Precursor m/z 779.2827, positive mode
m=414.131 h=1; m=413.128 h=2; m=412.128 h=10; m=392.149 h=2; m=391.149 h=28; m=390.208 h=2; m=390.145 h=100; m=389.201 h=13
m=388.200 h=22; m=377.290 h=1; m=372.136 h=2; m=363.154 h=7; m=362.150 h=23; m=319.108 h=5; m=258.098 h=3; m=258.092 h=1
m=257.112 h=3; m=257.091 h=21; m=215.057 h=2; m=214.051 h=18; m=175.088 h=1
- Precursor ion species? [2M+H]+
- Monoisotopic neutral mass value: 389.1376
- What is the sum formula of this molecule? C22H19N3O4
- Contained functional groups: amide; lactam; benzene ring; piperazine; furan
- Propose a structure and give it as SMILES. o1cccc1C(=O)Nc1cccc(C(=O)N2CCNC(=O)C2c2ccccc2)c1
- Instrument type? Bruker timsTOF Pro 2
- Energy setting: stepped 20/40/60 eV
- Collision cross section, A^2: 279.6
